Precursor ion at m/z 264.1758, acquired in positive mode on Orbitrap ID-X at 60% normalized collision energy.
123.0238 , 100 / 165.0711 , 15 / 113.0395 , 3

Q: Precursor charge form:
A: [M+H]+
Q: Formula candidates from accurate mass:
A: C16H22FNO (-0.1 ppm), C19H21N (+4.3 ppm), C13H23F2NO2 (-4.4 ppm)
Q: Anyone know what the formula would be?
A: C16H22FNO
Q: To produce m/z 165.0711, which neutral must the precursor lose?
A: C6H13N
Q: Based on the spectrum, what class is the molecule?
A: Organic oxygen compounds > Organooxygen compounds > Carbonyl compounds
Q: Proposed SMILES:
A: CC1CCN(CCCC(=O)c2ccc(F)cc2)CC1
Q: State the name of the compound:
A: Melperone
